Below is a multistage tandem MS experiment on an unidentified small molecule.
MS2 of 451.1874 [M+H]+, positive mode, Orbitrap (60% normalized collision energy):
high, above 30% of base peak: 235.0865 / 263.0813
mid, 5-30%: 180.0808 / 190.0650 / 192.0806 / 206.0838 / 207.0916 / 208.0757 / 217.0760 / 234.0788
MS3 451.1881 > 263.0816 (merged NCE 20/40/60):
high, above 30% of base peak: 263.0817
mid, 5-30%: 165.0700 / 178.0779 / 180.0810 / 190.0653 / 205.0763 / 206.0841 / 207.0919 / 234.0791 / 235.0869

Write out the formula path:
C26H23N6O2+ -(C10H12N4)-> C16H11N2O2+
1. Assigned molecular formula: C26H22N6O2
2. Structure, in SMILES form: N#Cc1cccnc1N1CCN(C(=O)c2cccc(Cc3n[nH]c(=O)c4ccccc34)c2)CC1
